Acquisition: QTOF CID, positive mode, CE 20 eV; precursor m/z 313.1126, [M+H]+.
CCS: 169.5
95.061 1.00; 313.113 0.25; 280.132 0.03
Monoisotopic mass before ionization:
312.1045
Which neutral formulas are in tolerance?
C16H16N4OS (+2.7 ppm), C12H16N4O6 (-5.3 ppm), C14H26Cl2OS (-9.0 ppm); 50 CHNOPSFCl formulas within 10 ppm
Formula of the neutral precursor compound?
C16H16N4OS
Elemental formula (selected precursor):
C16H17N4OS+
Major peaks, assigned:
95.061 C5H7N2+
What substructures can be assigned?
thioether, benzene ring, imidazole, pyrimidine
Which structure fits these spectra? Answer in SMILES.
Cc1c(-c2ccccc2)[nH]c(SCc2nccn2C)nc1=O
